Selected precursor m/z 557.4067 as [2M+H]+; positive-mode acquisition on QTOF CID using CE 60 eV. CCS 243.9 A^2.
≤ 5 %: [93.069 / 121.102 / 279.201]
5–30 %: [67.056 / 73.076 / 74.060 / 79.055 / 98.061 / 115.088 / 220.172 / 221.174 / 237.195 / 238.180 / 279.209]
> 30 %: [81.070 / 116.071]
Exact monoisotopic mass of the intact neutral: 278.1994. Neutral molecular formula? C16H26N2O2. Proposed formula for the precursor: C32H53N4O4+. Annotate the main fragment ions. 279.209 C16H27N2O2+; 220.172 C14H22NO+; 115.088 C5H11N2O+; 98.061 C5H8NO+; 81.070 C6H9+; 79.055 C6H7+; 74.060 C3H8NO+; 67.056 C5H7+. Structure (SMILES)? CC(=O)N1CC(NC(=O)CC(C2CCC2)C2CCC2)C1.
